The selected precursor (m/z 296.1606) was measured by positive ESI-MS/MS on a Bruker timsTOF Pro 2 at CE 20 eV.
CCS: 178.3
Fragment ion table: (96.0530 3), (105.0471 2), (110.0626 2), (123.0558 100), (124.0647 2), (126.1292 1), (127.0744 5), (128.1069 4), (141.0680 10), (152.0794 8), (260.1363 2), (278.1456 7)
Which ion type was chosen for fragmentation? [M+H]+
Provide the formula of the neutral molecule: C14H21N3O4
Putative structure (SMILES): CCn1cc(C(=O)NCC(C(=O)O)C2CCOCC2)cn1
